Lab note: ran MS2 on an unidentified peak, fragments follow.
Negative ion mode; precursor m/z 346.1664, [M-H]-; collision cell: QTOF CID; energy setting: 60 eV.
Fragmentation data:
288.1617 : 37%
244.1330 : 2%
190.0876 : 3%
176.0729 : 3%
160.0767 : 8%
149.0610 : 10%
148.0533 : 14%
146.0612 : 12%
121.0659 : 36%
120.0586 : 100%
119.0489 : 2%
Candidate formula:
C19H25NO5
Compound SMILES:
Cc1cc(C(=O)N2CCOC3CCCCC32)cc(C)c1OCC(=O)O
Putative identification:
2-[2,6-dimethyl-4-(octahydro-2H-1,4-benzoxazine-4-carbonyl)phenoxy]acetic acid
